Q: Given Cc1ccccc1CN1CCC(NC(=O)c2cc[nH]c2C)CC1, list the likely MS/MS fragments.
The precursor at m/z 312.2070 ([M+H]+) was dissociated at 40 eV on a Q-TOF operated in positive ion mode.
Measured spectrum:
80.050 23
105.070 448
108.045 999
188.144 82
205.170 30
